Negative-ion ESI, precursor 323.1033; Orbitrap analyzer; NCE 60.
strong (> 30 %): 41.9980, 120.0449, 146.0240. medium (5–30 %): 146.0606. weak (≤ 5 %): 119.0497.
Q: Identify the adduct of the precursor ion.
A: [M-H]-
Q: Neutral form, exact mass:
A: 324.1110
Q: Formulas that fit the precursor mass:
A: C15H20ClF3O2 (+0.6 ppm), C10H17F5N2O4 (-0.8 ppm), C18H16N2O4 (-1.3 ppm), C13H16F4N2O3 (+2.7 ppm); 32 CHNOPSFCl formulas within 5 ppm
Q: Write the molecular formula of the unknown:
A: C18H16N2O4
Q: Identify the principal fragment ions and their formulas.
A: 146.0240 C8H4NO2-, 120.0449 C7H6NO-, 41.9980 CNO-
Q: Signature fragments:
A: 41.9980 = cyanate
Q: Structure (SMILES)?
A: O=C1c2ccccc2C(O)N1CCN1C(=O)c2ccccc2C1O
